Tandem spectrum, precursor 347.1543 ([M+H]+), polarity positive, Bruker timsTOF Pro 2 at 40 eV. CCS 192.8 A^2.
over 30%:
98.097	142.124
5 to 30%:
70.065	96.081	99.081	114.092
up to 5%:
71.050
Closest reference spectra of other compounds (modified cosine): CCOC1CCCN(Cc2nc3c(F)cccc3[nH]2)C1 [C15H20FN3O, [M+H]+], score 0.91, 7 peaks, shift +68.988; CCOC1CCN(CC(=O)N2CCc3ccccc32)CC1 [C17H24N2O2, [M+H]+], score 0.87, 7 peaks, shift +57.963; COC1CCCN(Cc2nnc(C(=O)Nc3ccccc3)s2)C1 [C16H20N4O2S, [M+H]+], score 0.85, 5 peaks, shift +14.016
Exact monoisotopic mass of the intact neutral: 346.1463
Possible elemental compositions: C17H22N4O2S (+2.0 ppm), C15H29Cl2FO3 (-2.2 ppm), C20H24FO2P (-8.0 ppm), C14H23F5N2S (-9.2 ppm); 69 CHNOPSFCl formulas within 10 ppm
Which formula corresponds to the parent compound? C17H22N4O2S
Single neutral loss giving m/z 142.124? C9H7N3OS
What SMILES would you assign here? CCOC1CCN(Cc2nnc(C(=O)Nc3ccccc3)s2)CC1
